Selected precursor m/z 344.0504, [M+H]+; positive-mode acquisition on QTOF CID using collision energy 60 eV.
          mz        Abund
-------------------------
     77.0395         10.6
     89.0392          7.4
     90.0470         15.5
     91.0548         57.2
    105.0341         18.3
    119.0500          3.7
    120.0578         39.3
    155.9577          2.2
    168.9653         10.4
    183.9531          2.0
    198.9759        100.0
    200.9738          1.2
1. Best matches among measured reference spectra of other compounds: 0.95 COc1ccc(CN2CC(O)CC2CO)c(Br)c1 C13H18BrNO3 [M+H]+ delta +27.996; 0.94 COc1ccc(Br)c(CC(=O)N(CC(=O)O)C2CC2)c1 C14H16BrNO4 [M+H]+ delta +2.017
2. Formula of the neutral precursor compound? C14H18BrNO4
3. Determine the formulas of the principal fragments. 198.9759 C8H8BrO+, 120.0578 C8H8O+, 105.0341 C7H5O+, 91.0548 C7H7+, 90.0470 C7H6+
4. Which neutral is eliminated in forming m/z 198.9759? C6H11NO3
5. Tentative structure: COC(=O)C1CC(O)CN1Cc1ccc(OC)cc1Br
